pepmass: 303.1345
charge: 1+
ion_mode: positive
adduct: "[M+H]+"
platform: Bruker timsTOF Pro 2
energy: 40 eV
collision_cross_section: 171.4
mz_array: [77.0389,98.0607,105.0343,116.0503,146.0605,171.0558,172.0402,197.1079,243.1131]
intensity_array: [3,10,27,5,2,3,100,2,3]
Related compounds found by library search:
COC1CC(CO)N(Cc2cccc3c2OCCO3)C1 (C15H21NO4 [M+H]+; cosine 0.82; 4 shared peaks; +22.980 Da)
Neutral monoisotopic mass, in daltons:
302.1267
Possible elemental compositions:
C11H21F3N2O2S (-1.2 ppm), C16H18N2O4 (+1.9 ppm), C14H20F2N2OS (+2.6 ppm), C12H22F3O3P (+4.5 ppm); 41 CHNOPSFCl formulas within 10 ppm
Anyone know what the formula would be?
C16H18N2O4
Functional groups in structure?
ester, amide, methoxy, benzene ring
Please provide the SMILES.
CCC(C)(NC(=O)c1cc(-c2ccccc2)on1)C(=O)OC
